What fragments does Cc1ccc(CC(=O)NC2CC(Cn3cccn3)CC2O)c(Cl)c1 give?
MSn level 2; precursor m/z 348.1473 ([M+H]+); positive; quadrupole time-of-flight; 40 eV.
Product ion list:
strong (>30%): 79.0549 [C6H7+] 96.0815 [C6H10N+] 114.0919 [C6H12NO+] 139.0314 [C8H8Cl+]
medium (5-30%): 69.0456 [C3H5N2+] 77.0394 [C6H5+] 97.0653 [C6H9O+] 184.0527 [C9H11ClNO+]
weak (<5%): 103.0548 [C8H7+] 147.0922 [C9H11N2+] 165.1028 [C9H13N2O+] 182.1297 [C9H16N3O+]
